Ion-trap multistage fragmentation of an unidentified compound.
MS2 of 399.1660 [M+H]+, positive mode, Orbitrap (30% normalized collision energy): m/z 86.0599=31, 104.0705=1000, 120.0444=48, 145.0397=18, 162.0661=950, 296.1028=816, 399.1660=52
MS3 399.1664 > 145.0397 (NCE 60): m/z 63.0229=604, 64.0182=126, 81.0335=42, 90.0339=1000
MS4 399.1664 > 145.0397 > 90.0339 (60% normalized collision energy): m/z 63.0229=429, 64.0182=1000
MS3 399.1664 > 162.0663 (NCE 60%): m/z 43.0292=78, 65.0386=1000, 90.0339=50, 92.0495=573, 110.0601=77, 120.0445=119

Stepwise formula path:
C20H23N4O5+ -(C12H18N2O4)-> C8H5N2O+ -(C2HNO)-> C6H4N+
C20H23N4O5+ -(C12H15NO4)-> C8H8N3O+
1. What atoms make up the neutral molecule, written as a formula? C20H22N4O5
2. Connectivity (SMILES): CN(C)C(=O)COC(=O)Cc1ccc(OC(=O)c2ccc(N=C(N)N)cc2)cc1
3. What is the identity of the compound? Camostat Mesilate
